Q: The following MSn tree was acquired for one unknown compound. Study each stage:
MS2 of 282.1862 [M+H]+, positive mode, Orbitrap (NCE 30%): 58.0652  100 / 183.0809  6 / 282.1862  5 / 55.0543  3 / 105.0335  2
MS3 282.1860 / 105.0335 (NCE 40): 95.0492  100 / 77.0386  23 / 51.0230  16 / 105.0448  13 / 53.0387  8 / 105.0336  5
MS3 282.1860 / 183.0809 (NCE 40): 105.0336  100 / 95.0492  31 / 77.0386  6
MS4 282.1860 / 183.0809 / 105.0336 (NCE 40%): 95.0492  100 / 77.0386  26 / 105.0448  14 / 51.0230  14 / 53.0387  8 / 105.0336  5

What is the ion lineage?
C19H24NO+, minus C12H19N gives C7H5O+
C19H24NO+, minus C6H13N gives C13H11O+, minus C6H6 gives C7H5O+
{"formula": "C19H23NO", "smiles": "CN(C)CC1CCOC1(c1ccccc1)c1ccccc1", "name": "Blarcamesine"}
